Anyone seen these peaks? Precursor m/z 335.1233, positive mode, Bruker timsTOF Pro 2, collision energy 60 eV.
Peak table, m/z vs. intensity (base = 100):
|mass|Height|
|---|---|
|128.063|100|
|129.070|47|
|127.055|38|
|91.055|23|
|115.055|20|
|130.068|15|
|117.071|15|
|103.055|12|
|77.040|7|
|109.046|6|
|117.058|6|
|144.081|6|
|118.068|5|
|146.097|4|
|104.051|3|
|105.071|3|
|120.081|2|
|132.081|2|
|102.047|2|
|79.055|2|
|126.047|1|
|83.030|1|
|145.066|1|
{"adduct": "[M+H]+", "formula": "C17H19FN2O2S", "smiles": "Cc1cccc(S(=O)(=O)NC2CNCC2c2ccccc2)c1F"}
